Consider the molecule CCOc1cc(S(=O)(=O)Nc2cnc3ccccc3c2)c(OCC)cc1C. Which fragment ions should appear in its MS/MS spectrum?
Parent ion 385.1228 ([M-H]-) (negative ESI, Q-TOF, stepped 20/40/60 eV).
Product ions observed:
385.1232[100] [C20H21N2O4S-],
236.0727[50],
263.0828[26],
137.0251[10],
109.0299[9],
235.0880[8],
208.0770[7],
143.0619[7] [C9H7N2-],
248.0589[5],
327.0450[4] [C16H11N2O4S-],
328.0507[3] [C16H12N2O4S-],
141.0461[3] [C9H5N2-]
CCS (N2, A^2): 191.6
